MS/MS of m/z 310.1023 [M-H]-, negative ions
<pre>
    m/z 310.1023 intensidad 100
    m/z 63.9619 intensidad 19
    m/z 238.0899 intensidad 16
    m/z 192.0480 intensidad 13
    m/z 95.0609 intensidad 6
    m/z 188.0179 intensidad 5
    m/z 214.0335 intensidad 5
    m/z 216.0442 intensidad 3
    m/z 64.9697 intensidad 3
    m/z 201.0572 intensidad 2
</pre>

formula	C14H18FN3O2S
precursor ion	C14H17FN3O2S-
fragments	95.0609 C5H7N2-; 63.9619 O2S-
rdbe	7
smiles	Cc1cc(C)n(CCNS(=O)(=O)Cc2cccc(F)c2)n1
instrument	Orbitrap ID-X
collision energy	NCE 20%
